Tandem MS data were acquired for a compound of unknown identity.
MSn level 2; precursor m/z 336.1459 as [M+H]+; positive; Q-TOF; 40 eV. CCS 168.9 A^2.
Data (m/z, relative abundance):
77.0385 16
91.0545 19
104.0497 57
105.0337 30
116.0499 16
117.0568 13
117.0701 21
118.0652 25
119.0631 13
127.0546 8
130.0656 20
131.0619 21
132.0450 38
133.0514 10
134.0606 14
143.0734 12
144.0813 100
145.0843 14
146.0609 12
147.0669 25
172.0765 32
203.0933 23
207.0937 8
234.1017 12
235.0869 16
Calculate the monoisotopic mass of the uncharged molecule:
335.1382
Precursor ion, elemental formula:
C18H18N5O2+
Label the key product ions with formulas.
144.0813 C10H10N+, 132.0450 C8H6NO+, 104.0497 C7H6N+
Label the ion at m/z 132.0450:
C8H6NO+
Which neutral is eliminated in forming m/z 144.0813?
C8H8N4O2
Substructure-indicative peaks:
77.0385 = phenyl
Give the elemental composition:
C18H17N5O2
Ring/double-bond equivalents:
13
Does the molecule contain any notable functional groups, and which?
alcohol, benzene ring, indole
2D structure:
OC(COc1cccc2[nH]ccc12)Cn1nnc(-c2ccccc2)n1
